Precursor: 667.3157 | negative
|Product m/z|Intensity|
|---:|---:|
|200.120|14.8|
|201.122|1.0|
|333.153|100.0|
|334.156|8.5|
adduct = [2M-H]-
formula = C17H20F2N4O
smiles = O=C(NC1CC(F)(F)C1)N1CCC(c2nc3ccccc3[nH]2)CC1
name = 4-(1H-1,3-benzodiazol-2-yl)-N-(3,3-difluorocyclobutyl)piperidine-1-carboxamide
instrument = Bruker timsTOF Pro 2
collision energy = 20 eV
ccs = 248.0
